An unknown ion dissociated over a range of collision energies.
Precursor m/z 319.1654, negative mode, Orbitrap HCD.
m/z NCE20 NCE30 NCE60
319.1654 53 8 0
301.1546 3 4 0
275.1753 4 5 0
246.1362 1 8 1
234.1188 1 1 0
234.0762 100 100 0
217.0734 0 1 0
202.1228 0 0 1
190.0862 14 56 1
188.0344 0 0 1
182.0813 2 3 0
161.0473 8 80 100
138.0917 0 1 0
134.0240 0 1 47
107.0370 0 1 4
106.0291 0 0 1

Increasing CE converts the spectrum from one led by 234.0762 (C12H12NO4-) to one led by 161.0473 (C9H7NO2-).
Q: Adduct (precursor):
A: [M-H]-
Q: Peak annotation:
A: 234.0762 C12H12NO4-, 190.0862 C11H12NO2-, 161.0473 C9H7NO2-, 134.0240 C7H4NO2-
Q: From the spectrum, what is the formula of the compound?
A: C17H24N2O4
Q: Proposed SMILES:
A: C1CCCCN1C(CC(=O)Nc1ccc(OCC)cc1)C(=O)O
